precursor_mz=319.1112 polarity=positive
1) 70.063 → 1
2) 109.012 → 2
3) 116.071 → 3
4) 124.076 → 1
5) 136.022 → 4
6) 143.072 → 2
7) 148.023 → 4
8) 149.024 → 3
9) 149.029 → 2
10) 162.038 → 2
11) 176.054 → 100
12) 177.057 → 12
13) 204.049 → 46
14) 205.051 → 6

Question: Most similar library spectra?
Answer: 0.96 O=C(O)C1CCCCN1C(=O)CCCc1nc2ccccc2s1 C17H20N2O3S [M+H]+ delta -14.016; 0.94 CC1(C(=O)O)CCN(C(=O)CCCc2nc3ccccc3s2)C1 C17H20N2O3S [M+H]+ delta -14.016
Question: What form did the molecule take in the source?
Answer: [M+H]+
Question: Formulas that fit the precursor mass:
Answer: C16H18N2O3S (+0.3 ppm), C17H11FN6 (+3.1 ppm), C9H15FN8O2S (+5.2 ppm), C12H19F4O3P (+9.8 ppm); 65 CHNOPSFCl formulas within 10 ppm
Question: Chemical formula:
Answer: C16H18N2O3S
Question: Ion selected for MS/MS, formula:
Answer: C16H19N2O3S+
Question: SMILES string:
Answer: O=C(O)C1CCCN1C(=O)CCCc1nc2ccccc2s1
Question: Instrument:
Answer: Bruker timsTOF Pro 2
Question: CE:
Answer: 40 eV
Question: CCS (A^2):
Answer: 168.7
